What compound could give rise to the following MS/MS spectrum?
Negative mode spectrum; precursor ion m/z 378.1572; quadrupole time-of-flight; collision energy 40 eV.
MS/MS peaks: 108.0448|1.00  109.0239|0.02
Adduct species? [M-H]-
Exact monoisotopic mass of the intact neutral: 379.1644
Which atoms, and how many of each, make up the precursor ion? C20H20N5O3-
Major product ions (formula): 108.0448 C6H6NO-
Interpret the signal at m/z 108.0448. C6H6NO-
Assign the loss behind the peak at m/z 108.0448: C14H14N4O2
Which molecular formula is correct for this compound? C20H21N5O3
Double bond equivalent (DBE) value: 13
Detected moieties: amide, phenol, benzene ring, piperidine
Canonical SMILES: Cn1nnc2cc(C(=O)N3CCC(C(=O)Nc4ccccc4O)CC3)ccc21
